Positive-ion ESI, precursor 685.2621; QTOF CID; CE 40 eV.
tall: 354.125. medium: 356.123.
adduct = [2M+Na]+
neutral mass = 331.1354
formula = C17H21N3O2S
precursor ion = C34H42N6NaO4S2+
